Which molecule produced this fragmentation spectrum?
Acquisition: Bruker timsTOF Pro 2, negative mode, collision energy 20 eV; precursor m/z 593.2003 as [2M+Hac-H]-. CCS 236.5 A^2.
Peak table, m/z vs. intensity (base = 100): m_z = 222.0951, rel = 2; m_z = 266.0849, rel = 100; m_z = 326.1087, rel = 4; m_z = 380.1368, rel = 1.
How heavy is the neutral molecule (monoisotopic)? 267.0929. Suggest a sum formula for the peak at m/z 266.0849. C13H16NO3S-. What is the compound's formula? C13H17NO3S. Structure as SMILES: O=C(O)C1CCN(C(=O)CCCc2cccs2)C1.
